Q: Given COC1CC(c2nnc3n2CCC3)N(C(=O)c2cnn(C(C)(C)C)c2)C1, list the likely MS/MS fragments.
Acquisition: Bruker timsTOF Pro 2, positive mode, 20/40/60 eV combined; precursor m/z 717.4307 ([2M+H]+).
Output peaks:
strong (>30%): 359.2202 [C18H27N6O2+]
medium (5-30%): 151.0873 [C8H11N2O+] 260.1520
weak (<5%): 303.1572 [C14H19N6O2+] 95.0248 [C4H3N2O+]
